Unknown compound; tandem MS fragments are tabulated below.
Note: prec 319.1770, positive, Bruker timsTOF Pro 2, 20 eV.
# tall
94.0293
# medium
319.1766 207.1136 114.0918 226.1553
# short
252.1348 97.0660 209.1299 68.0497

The [M+H]+ assignment implies a neutral mass of 319.1770 - 1.0073 = 318.1697 Da.
For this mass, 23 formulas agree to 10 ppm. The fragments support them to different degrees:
C9H22N10OS -0.5 ppm, 100%
C16H22N4O3 +1.7 ppm, 100%
C11H23ClN8O +4.4 ppm, 100%
C10H23N8O2P +4.9 ppm, 100%
Tie-break: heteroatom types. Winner C16H22N4O3 (+1.7 ppm, RDBE 8); runner-up C9H22N10OS needs more element kinds.
Taking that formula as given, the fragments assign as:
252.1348 C12H18N3O3+, loss of C4H5N
226.1553 C11H20N3O2+, loss of C5H3NO
207.1136 C11H15N2O2+, loss of C5H8N2O
114.0918 C6H12NO+, loss of C10H11N3O2
94.0293 C5H4NO+, loss of C11H19N3O2
Annotation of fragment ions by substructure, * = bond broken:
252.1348 *C(=O)NC(c1nc(C(C)C)no1)C1CCOCC1
226.1553 *NC(c1nc(C(C)C)no1)C1CCOCC1
207.1136 *C(NC(=O)c1ccc[nH]1)C1CCOCC1
114.0918 *NC(*)C1CCOCC1
Compound: CC(C)c1noc(C(NC(=O)c2ccc[nH]2)C2CCOCC2)n1; Formula: C16H22N4O3
